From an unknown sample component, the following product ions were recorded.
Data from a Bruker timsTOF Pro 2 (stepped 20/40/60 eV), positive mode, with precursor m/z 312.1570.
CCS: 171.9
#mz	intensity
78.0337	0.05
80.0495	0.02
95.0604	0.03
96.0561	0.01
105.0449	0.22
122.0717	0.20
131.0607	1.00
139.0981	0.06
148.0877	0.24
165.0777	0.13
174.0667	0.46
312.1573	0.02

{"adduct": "[M+H]+", "neutral_mass": "311.1495", "precursor_ion": "C15H18N7O+", "fragments": "174.0667 C9H8N3O+; 148.0877 C8H10N3+; 131.0607 C8H7N2+", "formula": "C15H17N7O", "rdbe": "11", "groups": "urea, pyridine, imidazole, pyrimidine", "smiles": "O=C(NCCNc1ncccn1)NCc1cn2ccccc2n1"}
